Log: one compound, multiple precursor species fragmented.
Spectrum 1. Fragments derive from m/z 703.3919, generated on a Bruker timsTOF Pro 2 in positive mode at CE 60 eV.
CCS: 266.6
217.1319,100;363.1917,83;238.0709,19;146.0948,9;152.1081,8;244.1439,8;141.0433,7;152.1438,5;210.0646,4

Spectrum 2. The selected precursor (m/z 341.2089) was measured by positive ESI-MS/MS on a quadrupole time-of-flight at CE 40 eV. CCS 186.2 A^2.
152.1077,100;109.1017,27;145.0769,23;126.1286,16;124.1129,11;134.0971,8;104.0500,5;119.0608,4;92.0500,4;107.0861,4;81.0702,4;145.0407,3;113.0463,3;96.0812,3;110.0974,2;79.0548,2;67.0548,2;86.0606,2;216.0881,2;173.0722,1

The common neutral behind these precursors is 340.2013 from 703.3919 as [2M+Na]+, 340.2016 from 341.2089 as [M+H]+.
What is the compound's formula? C18H24N6O. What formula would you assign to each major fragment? from the [2M+Na]+ precursor, 238.0709 C10H9N5NaO+; 217.1319 C11H18N2NaO+; 152.1081 C9H14NO+; 146.0948 C8H13NNa+; 141.0433 C7H6N2Na+. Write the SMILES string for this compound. CC(NC(=O)N1CCCC2CCCC21)c1nnnn1-c1ccccc1.
